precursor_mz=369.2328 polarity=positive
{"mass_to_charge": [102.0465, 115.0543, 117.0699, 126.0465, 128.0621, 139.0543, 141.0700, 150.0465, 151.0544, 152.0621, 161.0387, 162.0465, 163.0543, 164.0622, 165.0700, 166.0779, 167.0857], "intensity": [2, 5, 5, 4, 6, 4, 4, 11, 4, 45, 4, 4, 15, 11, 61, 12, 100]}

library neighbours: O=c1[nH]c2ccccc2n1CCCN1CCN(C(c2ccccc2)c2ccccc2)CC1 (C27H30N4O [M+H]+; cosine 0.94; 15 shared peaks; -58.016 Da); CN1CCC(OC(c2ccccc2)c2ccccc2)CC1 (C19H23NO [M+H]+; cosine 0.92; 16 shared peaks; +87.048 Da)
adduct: [M+H]+
formula: C26H28N2
fragments: 167.0857 C13H11+, 166.0779 C13H10+, 165.0700 C13H9+, 164.0622 C13H8+, 163.0543 C13H7+, 128.0621 C10H8+, 117.0699 C9H9+, 115.0543 C9H7+
class: Benzene and substituted derivatives / Diphenylmethanes
smiles: C(=Cc1ccccc1)CN1CCN(C(c2ccccc2)c2ccccc2)CC1
name: cinnarizine
instrument: Orbitrap ID-X, MSn scans merged into one pseudo-MS2
collision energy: merged NCE 15/20/40/60
